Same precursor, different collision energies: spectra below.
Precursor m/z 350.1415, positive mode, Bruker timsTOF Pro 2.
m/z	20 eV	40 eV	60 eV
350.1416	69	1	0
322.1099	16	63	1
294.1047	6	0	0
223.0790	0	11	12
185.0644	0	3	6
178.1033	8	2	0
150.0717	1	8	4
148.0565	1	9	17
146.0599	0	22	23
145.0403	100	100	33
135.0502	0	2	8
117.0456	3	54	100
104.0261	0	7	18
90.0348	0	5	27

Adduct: [M+H]+. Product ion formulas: 322.1099 C17H13FN5O+, 223.0790 C15H10FN+, 148.0565 C9H7FN+. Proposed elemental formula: C19H16FN5O. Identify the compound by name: 4'-fluoro-1'-[4-(1H-1,2,3,4-tetrazol-1-yl)benzoyl]-1',2'-dihydrospiro[cyclobutane-1,3'-indole]. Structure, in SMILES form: O=C(c1ccc(-n2cnnn2)cc1)N1CC2(CCC2)c2c(F)cccc21.
